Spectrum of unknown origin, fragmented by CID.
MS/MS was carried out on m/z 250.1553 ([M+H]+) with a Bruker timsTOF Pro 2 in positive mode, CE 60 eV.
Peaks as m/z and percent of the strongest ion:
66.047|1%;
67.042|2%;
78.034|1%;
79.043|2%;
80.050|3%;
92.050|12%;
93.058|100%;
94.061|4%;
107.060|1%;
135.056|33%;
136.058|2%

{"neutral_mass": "249.1477", "precursor_ion": "C13H20N3O2+", "fragments": "135.056 C7H7N2O+; 93.058 C6H7N+; 92.050 C6H6N+", "formula": "C13H19N3O2", "rdbe": "6", "groups": "alcohol; urea; pyridine; pyrrolidine", "smiles": "CC1(CO)CCCN1C(=O)NCc1cccnc1"}
